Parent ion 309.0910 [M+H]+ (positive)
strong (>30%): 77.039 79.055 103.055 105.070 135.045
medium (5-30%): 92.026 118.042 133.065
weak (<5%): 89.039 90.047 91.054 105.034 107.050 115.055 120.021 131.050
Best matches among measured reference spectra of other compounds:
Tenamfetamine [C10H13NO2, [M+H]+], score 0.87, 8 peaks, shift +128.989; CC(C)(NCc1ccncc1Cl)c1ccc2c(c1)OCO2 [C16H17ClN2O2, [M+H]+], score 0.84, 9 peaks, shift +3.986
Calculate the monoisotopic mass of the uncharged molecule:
308.0831
Based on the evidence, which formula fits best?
C14H16N2O4S
Annotated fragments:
92.026 C6H4O+, 79.055 C6H7+, 77.039 C6H5+
Which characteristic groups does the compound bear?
methoxy; sulfonamide; benzene ring
Structural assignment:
C1CCN(Cc2ncc(-c3ccccc3OC)o2)S1(=O)=O
MS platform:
Bruker timsTOF Pro 2
Energy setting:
60 eV
CCS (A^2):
169.9
